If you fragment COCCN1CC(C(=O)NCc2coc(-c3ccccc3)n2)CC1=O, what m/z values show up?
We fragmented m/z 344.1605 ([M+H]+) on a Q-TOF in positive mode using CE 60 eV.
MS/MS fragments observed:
BIG PEAKS [over 30%] | 103.0550,121.0644
MID-SIZE PEAKS [5 to 30%] | 67.0535,77.0387 [C6H5+],82.0648 [C5H8N+],110.0599 [C6H8NO+],130.0655 [C9H8N+],175.1117
Ion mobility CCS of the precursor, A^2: 180.4
